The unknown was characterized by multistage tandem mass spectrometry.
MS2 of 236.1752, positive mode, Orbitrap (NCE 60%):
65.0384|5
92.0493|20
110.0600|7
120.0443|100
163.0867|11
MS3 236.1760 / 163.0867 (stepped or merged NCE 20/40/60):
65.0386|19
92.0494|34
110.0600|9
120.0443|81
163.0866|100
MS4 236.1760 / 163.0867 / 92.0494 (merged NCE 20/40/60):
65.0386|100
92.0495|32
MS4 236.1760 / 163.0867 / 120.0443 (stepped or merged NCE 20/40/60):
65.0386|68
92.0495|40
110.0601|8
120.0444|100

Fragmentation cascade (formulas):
C13H22N3O+, minus C4H11N gives C9H11N2O+, minus C3H5NO gives C6H6N+
C13H22N3O+, minus C4H11N gives C9H11N2O+, minus C2H5N gives C7H6NO+
1. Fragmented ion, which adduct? [M+H]+
2. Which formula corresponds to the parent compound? C13H21N3O
3. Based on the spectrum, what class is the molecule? Benzoic acids and derivatives
4. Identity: Procainamide
5. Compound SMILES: CCN(CC)CCNC(=O)c1ccc(N)cc1
